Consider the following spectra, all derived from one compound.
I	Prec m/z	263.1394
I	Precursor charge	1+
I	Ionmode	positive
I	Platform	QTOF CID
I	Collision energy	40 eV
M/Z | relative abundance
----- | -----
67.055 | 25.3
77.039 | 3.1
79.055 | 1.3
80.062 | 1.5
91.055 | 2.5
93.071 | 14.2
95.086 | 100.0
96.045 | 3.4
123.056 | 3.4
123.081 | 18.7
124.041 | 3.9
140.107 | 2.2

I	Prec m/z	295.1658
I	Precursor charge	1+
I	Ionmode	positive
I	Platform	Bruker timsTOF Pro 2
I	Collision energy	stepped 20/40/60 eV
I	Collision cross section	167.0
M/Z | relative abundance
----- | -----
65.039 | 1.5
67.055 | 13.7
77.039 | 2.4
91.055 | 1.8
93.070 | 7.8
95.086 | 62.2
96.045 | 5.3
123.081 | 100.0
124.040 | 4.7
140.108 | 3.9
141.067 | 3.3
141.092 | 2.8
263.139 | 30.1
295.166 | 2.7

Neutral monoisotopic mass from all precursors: 294.1583 from 263.1394 as [M+H-CH3OH]+, 294.1585 from 295.1658 as [M+H]+.
Formula	C15H22N2O4
Fragments	from the [M+H-CH3OH]+ precursor, 124.041 C6H6NO2+; 123.081 C8H11O+; 95.086 C7H11+; 93.071 C7H9+; 67.055 C5H7+
Smiles	COC(=O)C1CCCCCC1NC(=O)Cc1cc(C)on1
